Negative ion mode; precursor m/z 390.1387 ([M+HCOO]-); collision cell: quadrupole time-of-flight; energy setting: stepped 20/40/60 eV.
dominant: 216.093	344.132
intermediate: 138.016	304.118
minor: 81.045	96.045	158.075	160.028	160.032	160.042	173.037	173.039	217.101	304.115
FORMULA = C17H17F2N5O
GROUPS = amide, aniline nitrogen, nitrile, benzene ring, piperidine, pyrazole, aryl fluoride
SMILES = Cn1cc(C(=O)NC2CCN(c3c(F)cc(C#N)cc3F)CC2)cn1
